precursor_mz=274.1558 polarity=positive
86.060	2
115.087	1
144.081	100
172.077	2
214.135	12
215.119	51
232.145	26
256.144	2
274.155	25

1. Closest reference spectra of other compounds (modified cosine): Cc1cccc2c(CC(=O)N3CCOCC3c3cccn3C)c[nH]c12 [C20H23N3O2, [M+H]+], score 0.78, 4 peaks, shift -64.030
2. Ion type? [M+H]+
3. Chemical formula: C15H19N3O2
4. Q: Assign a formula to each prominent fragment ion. 232.145 C13H18N3O+; 215.119 C13H15N2O+; 144.081 C10H10N+
5. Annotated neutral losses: C2H2O (ketene) to 232.145
6. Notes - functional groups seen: amide, benzene ring, indole
7. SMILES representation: CC(=O)NCCNC(=O)Cn1cc(C)c2ccccc21
8. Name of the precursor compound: N-(2-acetamidoethyl)-2-(3-methyl-1H-indol-1-yl)acetamide
9. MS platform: Bruker timsTOF Pro 2
10. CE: 20 eV
